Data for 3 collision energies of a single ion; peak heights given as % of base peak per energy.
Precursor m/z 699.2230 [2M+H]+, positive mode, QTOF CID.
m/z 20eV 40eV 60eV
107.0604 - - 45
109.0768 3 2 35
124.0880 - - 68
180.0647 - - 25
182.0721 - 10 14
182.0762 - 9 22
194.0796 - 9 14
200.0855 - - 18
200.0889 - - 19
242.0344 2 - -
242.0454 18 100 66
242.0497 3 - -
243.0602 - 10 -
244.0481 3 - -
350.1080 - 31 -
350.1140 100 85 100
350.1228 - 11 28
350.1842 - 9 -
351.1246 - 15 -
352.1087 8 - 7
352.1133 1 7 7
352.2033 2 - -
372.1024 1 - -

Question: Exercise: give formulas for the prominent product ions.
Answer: 350.1140 C14H19F3N3O2S+; 242.0454 C8H11F3NO2S+; 200.0855 C8H14N3OS+; 194.0796 C8H11F3NO+; 180.0647 C7H12F2NS+; 107.0604 C6H7N2+
Question: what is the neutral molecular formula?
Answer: C14H18F3N3O2S
Question: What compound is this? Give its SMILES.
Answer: Cn1cc(C2CS(=O)CCN2C(=O)CC2(C(F)(F)F)CC2)cn1
